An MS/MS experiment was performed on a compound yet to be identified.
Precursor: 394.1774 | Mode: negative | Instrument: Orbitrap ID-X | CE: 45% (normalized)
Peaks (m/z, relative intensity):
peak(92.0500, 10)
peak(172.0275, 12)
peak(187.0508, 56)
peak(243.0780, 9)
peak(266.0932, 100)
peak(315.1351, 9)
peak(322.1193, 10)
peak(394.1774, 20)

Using [M-H]-, the arithmetic 394.1774 + 1.0073 gives 395.1847 Da for M.
Note: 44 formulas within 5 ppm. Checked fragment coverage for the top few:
C22H25N3O4 +0.4 ppm, 100%
C15H30F4NO4P -0.5 ppm, 91%
C16H30ClF4NO3 -0.9 ppm, 91%
C19H29ClF3NO2 +2.0 ppm, 96%
C18H29F3NO3P +2.4 ppm, 96%
Formula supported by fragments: C22H25N3O4, +0.4 ppm, RDBE 12.
Proposed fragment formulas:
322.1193 C18H16N3O3-, loss of C4H8O
266.0932 C15H12N3O2-, loss of C7H12O2
187.0508 C10H7N2O2-, loss of C12H17NO2
172.0275 C9H4N2O2-, loss of C13H20NO2
92.0500 C6H6N-, loss of C16H18N2O4
Substructure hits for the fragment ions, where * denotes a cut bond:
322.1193 *C(NC(=O)c1cccc(NC(=O)c2cccnc2)c1)C1(*)CCCO1
266.0932 *CC(*)NC(=O)c1cccc(NC(=O)c2cccnc2)c1
92.0500 *Nc1cccc(*)c1
Identified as CCOC1CC(NC(=O)c2cccc(NC(=O)c3cccnc3)c2)C12CCCO2 (molecular formula C22H25N3O4).
